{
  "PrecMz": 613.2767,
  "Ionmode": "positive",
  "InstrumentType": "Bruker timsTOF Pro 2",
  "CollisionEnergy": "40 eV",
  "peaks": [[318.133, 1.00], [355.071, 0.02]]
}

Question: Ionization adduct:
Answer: [2M+Na]+
Question: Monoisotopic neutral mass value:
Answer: 295.1433
Question: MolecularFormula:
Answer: C16H17N5O
Question: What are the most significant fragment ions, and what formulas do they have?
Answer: 318.133 C16H17N5NaO+
Question: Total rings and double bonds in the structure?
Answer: 11
